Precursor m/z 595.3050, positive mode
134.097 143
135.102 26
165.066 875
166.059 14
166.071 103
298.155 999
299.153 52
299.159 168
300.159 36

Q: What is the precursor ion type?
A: [2M+H]+
Q: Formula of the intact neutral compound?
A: C17H19N3O2
Q: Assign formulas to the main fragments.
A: 298.155 C17H20N3O2+; 165.066 C8H9N2O2+; 134.097 C9H12N+
Q: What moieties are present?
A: urea, benzene ring, pyridine
Q: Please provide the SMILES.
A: Cc1cc(=O)n(C)cc1NC(=O)N1CCc2ccccc2C1
Q: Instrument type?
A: Bruker timsTOF Pro 2
Q: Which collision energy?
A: 20/40/60 eV combined
Q: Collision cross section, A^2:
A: 276.2
